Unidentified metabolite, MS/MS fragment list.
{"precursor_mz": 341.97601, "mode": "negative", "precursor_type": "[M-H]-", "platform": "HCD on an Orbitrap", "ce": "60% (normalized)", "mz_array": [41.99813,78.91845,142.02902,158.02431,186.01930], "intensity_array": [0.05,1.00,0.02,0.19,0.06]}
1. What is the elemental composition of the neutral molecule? C16H10BrNO3
2. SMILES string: O=C(Nc1ccc2oc(=O)ccc2c1)c1cccc(Br)c1
